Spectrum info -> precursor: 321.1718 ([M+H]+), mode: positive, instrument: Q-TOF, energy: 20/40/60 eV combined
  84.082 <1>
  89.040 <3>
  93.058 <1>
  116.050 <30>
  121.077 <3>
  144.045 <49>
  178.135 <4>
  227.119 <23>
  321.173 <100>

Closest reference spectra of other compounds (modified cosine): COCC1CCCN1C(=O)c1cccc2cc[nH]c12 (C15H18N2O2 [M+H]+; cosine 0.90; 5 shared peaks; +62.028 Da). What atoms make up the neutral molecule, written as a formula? C19H20N4O. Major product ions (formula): 227.119 C14H15N2O+; 178.135 C10H16N3+; 144.045 C9H6NO+; 116.050 C8H6N+. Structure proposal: CC1CN(C(=O)c2ccc3[nH]ccc3c2)CCN1c1ccncc1.
